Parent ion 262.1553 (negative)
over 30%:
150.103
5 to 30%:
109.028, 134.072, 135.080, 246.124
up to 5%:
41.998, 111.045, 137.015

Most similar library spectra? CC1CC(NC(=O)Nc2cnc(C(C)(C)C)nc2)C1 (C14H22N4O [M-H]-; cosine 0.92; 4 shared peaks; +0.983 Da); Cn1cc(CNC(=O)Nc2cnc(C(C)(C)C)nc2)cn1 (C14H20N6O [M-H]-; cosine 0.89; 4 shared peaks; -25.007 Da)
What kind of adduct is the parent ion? [M-H]-
If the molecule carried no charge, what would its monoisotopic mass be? 263.1634
Which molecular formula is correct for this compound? C14H21N3O2
Top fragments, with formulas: 246.124 C13H16N3O2-, 150.103 C8H12N3-, 135.080 C7H9N3-
Give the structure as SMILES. CC(C)(C)c1ncc(NC(=O)C2CCOCC2)cn1
Which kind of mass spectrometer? Orbitrap ID-X
Energy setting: NCE 60
